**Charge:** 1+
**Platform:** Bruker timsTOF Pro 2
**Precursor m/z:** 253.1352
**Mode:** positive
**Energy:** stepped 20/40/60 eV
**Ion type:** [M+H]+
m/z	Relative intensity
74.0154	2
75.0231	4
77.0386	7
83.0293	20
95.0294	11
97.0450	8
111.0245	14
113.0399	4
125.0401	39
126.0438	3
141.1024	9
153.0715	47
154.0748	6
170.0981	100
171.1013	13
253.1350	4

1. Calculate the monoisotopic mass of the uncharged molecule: 252.1274
2. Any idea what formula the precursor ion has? C13H18FN2O2+
3. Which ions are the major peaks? 170.0981 C9H13FNO+; 153.0715 C9H10FO+; 125.0401 C7H6FO+; 111.0245 C6H4FO+; 83.0293 C5H4F+
4. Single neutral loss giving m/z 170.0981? C4H5NO
5. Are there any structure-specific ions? 77.0386 = phenyl
6. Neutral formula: C13H17FN2O2
7. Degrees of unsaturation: 6
8. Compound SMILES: C=CCNC(=O)NC(C)COc1ccccc1F
